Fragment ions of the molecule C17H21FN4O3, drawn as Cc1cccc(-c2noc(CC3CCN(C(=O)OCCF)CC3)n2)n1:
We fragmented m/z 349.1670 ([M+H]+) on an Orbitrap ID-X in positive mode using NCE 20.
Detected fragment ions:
Major: 285.1347 [C15H17N4O2+]; 329.1607 [C17H21N4O3+]; 349.1667 [C17H22FN4O3+]. Minor: 214.0974 [C12H12N3O+].
